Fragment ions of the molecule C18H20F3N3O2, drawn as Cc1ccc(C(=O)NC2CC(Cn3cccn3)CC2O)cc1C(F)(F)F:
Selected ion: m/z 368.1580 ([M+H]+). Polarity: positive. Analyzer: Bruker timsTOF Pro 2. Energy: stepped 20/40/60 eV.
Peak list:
79.0552 (10%), 109.0456 (11%), 147.0925 (8%), 159.0424 (35%) = C8H6F3+, 187.0377 (100%) = C9H6F3O+, 300.1213 (9%) = C15H17F3NO2+, 350.1488 (89%) = C18H19F3N3O+, 368.1591 (45%) = C18H21F3N3O2+
